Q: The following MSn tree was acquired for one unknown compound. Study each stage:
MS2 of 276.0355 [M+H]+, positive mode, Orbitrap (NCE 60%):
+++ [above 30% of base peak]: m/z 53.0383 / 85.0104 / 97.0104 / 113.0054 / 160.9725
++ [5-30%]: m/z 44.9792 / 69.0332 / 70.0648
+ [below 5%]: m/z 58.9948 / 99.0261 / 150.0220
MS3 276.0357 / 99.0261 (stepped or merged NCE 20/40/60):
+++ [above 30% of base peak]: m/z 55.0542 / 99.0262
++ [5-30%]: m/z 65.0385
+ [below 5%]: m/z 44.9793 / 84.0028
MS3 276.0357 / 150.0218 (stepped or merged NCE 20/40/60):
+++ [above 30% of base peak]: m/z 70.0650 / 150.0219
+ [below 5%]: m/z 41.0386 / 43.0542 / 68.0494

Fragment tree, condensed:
C10H14NO4S2+, minus C5H7NO4S gives C5H7S+
C10H14NO4S2+, minus C6H6OS gives C4H8NO3S+
1. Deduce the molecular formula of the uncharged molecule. C10H13NO4S2
2. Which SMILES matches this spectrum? Cc1ccc(S(=O)(=O)N2CCCC2C(=O)O)s1
3. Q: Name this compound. 1-[(5-methylthiophen-2-yl)sulfonyl]pyrrolidine-2-carboxylic acid
